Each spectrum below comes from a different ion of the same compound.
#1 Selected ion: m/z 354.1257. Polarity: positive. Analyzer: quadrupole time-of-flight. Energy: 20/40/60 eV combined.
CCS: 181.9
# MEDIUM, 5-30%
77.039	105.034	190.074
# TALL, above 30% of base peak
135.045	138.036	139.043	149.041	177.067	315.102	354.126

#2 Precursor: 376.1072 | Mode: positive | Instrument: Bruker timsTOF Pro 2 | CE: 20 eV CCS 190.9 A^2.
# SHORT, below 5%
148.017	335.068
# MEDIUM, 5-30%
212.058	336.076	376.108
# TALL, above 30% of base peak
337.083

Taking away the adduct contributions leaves 353.1184 from 354.1257 as [M+H]+; 353.1180 from 376.1072 as [M+Na]+.
{"formula": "C19H16FN3O3", "fragments": "from the [M+H]+ precursor, 315.102 C16H14FN3O3+, 149.041 C9H6FO+, 139.043 C7H6FNO+, 138.036 C7H5FNO+, 77.039 C6H5+", "smiles": "C#CCOc1ccc(F)cc1NCc1nnc(-c2ccccc2OC)o1"}
